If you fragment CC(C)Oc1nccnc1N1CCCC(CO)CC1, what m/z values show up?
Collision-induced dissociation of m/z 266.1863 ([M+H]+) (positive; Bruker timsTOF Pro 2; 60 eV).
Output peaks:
- STRONG [over 30%]: 69.0442 / 79.0288 / 94.0399 / 97.0395 / 112.0505 / 124.0507
- MEDIUM [5 to 30%]: 67.0289 / 67.0538 / 68.0125 / 77.0383 / 80.0501 / 91.0536 / 93.0693 / 95.0236 / 95.0852 / 96.0551 / 111.0539 / 136.0508 / 138.0662 / 150.0680
